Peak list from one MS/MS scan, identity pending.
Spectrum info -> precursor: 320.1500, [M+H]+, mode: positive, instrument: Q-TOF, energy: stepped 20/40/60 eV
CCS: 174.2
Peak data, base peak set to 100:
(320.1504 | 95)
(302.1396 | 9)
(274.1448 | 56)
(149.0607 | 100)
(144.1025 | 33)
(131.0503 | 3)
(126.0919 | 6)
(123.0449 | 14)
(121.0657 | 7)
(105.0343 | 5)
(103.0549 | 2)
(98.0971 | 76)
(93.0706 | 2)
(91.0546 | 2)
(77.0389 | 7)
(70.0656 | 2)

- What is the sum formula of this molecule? C17H21NO5
- Structure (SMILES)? CC1(C(=O)O)CCCN(C(=O)Cc2ccc3c(c2)OCCO3)C1
